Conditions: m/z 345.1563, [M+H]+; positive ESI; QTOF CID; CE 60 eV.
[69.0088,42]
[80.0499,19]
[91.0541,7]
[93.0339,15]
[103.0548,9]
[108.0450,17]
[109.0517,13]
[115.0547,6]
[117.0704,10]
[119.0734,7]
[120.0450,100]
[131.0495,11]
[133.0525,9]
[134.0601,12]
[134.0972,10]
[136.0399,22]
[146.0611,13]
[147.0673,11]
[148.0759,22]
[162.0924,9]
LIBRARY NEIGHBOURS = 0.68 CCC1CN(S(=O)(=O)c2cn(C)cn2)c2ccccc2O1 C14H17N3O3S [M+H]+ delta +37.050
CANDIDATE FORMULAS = C10H20N10O2S (-0.3 ppm), C17H20N4O4 (+1.7 ppm), C8H19F3N10S (+6.8 ppm), C14H21F5N2O2 (-9.6 ppm); 61 CHNOPSFCl formulas within 10 ppm
FORMULA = C17H20N4O4
FRAGMENTS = 148.0759 C9H10NO+; 136.0399 C7H6NO2+; 120.0450 C7H6NO+
SMILES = CCn1nc(C)c([N+](=O)[O-])c1C(=O)N1CC(C)(C)Oc2ccccc21
